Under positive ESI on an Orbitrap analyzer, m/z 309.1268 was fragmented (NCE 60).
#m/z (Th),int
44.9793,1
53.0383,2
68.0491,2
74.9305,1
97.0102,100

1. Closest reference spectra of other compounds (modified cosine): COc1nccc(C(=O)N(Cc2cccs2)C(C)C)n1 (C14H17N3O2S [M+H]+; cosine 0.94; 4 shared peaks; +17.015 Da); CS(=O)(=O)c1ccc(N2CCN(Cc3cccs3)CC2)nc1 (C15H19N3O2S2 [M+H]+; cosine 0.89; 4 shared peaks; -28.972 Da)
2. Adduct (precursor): [M+H]+
3. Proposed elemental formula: C15H20N2O3S
4. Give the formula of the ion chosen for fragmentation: C15H21N2O3S+
5. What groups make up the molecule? amide; methoxy; thiophene
6. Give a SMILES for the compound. COCCN(Cc1ccsc1)C(=O)Cc1c(C)noc1C
